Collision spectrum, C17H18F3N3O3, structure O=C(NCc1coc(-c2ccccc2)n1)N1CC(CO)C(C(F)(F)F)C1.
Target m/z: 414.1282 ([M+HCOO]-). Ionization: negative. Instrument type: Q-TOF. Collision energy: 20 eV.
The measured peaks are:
+++ 30-100%: 348.116,368.122. ++ 5-30%: 148.057. + 0-5%: 328.108,414.129.
